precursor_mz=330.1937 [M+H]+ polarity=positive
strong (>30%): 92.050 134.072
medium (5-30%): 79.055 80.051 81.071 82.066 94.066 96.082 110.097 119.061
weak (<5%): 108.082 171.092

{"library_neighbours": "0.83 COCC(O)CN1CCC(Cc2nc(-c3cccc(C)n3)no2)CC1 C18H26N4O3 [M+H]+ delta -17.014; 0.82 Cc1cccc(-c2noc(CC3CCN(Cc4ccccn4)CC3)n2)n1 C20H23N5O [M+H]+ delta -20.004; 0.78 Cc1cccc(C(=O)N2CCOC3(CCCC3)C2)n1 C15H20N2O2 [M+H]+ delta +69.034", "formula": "C17H23N5O2", "fragments": "134.072 C7H8N3+, 94.066 C6H8N+, 92.050 C6H6N+", "smiles": "CNC(=O)CN1CCC(Cc2nc(-c3cccc(C)n3)no2)CC1", "instrument": "Bruker timsTOF Pro 2", "collision_energy": "60 eV", "ccs": "252.7"}
